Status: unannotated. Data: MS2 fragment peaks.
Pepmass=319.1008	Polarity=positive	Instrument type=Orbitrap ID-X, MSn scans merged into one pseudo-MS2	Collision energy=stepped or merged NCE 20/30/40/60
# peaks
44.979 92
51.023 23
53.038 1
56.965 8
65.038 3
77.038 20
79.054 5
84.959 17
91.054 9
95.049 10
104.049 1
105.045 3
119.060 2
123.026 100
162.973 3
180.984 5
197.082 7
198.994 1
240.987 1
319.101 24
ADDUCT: [M+H]+
NEUTRAL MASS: 318.0939
PRECURSOR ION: C18H15N4S+
FRAGMENTS: 197.082 C11H9N4+, 123.026 C7H7S+, 91.054 C7H7+, 79.054 C6H7+, 77.038 C6H5+, 44.979 CHS+
DIAGNOSTIC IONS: 91.054 = benzyl/tropylium, 77.038 = phenyl
FORMULA: C18H14N4S
RDBE: 14
GROUPS: thioether; benzene ring
SMILES: c1ccc(CSc2ccc3nnc(-c4ccccc4)n3n2)cc1
NAME: 6-(benzylthio)-3-phenyl-[1,2,4]triazolo[4,3-b]pyridazine
